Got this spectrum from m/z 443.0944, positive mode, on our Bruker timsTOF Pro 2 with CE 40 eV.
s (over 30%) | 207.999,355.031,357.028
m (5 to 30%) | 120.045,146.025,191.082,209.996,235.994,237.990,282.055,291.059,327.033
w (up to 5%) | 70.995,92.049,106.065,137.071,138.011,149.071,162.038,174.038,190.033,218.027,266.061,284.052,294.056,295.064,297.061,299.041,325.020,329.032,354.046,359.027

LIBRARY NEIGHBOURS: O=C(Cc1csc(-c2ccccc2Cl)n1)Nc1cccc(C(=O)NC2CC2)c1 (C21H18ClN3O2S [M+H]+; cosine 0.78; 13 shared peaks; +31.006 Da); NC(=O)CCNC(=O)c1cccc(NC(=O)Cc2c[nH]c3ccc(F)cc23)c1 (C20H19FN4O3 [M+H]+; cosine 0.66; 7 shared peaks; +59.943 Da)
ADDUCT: [M+H]+
NEUTRAL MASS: 442.0866
FORMULA: C21H19ClN4O3S
PRECURSOR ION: C21H20ClN4O3S+
SMILES: n1c(CC(=O)Nc2cccc(C(=O)NCCC(N)=O)c2)csc1-c1ccccc1Cl
